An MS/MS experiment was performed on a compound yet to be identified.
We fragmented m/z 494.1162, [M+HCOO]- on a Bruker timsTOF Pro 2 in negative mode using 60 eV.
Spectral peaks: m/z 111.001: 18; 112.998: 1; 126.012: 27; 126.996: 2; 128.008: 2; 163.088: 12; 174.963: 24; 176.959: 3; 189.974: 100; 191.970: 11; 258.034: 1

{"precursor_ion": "C22H25ClN3O6S-", "formula": "C21H24ClN3O4S", "smiles": "O=C(CNC(=O)C1CCN(S(=O)(=O)c2ccc(Cl)cc2)CC1)NCc1ccccc1", "name": "N-benzyl-2-{[1-(4-chlorobenzenesulfonyl)piperidin-4-yl]formamido}acetamide"}
